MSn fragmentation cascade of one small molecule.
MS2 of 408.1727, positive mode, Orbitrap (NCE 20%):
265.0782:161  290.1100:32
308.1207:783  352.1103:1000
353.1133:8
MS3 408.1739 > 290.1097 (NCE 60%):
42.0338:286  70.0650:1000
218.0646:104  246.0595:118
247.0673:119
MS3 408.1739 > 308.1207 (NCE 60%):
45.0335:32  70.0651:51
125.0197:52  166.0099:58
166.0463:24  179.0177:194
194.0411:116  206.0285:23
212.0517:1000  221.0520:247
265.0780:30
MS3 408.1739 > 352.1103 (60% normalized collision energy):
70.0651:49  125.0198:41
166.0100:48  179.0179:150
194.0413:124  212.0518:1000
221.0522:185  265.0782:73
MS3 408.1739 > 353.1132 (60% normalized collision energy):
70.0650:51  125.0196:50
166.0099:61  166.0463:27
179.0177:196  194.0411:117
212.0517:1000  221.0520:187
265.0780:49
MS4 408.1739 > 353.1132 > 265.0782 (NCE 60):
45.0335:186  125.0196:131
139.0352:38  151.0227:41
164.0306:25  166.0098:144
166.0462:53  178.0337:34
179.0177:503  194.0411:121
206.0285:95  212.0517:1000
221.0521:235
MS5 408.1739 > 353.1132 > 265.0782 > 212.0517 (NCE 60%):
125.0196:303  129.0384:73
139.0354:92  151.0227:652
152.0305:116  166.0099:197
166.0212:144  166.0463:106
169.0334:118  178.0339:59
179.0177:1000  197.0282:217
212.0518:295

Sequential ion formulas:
C20H24F2N3O4+ -(C5H10O3)-> C15H14F2N3O+
C20H24F2N3O4+ -(C5H8O2)-> C15H16F2N3O2+
C20H24F2N3O4+ -(C4H8)-> C16H16F2N3O4+
{"adduct": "[M+H]+", "formula": "C20H23F2N3O4", "smiles": "COc1cc(C(=O)N2CCN(C(=O)OC(C)(C)C)CC2)nc2c(F)cc(F)cc12"}
